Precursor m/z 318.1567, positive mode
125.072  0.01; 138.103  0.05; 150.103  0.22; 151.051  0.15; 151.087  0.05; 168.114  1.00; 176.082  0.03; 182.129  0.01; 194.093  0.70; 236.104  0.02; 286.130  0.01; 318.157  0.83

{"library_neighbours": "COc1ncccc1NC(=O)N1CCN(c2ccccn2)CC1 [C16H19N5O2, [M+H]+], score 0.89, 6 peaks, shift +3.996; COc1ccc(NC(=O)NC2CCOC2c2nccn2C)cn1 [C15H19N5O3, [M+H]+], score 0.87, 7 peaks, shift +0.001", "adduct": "[M+H]+", "candidate_formulas": "C15H19N5O3 (+2.0 ppm), C14H24ClN3O3 (-3.8 ppm), C15H19F4N3 (-6.6 ppm), C11H25ClFN3O4 (-7.4 ppm), C13H18F3N5O (+9.7 ppm); 31 CHNOPSFCl formulas within 10 ppm", "formula": "C15H19N5O3", "fragments": "194.093 C9H12N3O2+, 168.114 C8H14N3O+, 150.103 C8H12N3+", "smiles": "COc1ncccc1NC(=O)NC1CCOC1c1nccn1C", "instrument": "Bruker timsTOF Pro 2", "collision_energy": "20 eV", "ccs": "173.8"}
